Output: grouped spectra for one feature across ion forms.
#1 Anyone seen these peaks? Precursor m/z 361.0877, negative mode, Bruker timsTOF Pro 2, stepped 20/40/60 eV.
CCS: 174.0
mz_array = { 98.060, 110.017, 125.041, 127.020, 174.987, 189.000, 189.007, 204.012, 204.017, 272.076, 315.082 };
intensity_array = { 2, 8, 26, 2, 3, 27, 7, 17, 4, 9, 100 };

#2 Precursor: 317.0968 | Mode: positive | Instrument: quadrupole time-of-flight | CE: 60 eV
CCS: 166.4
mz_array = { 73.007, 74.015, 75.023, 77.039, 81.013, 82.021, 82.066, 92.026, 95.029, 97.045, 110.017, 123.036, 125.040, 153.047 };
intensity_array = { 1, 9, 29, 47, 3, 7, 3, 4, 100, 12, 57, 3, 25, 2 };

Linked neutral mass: 316.0895 from 361.0877 as [M+HCOO]-; 316.0895 from 317.0968 as [M+H]+
Formula: C13H17FN2O4S
Fragments: from the [M+HCOO]- precursor, 315.082 C13H16FN2O4S-, 272.076 C12H15FNO3S-, 125.041 C7H6FO-
Smiles: COc1cc(S(=O)(=O)N2CC(C)C(C(N)=O)C2)ccc1F
